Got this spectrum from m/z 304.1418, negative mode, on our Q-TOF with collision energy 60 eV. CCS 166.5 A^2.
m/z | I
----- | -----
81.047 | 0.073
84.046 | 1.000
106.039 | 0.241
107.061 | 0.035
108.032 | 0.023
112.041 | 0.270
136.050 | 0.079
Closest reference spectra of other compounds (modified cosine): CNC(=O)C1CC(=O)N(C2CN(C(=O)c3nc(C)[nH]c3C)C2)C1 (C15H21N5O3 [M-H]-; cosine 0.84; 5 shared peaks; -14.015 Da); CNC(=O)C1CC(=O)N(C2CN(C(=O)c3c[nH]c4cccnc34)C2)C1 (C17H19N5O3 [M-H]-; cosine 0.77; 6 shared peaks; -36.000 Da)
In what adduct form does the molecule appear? [M-H]-
Monoisotopic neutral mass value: 305.1488
Formula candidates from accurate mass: C14H19N5O3 (+0.9 ppm), C13H23NO7 (+5.3 ppm), C12H18F3N5O (+9.0 ppm); 18 CHNOPSFCl formulas within 10 ppm
State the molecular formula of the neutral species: C14H19N5O3
Assigned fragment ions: 136.050 C6H6N3O-; 112.041 C5H6NO2-; 106.039 C5H4N3-; 84.046 C4H6NO-; 81.047 C4H5N2-
In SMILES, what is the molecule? CNC(=O)C1CC(=O)N(C2CN(C(=O)c3cn[nH]c3C)C2)C1
What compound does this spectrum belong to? N-methyl-1-[1-(5-methyl-1H-pyrazole-4-carbonyl)azetidin-3-yl]-5-oxopyrrolidine-3-carboxamide
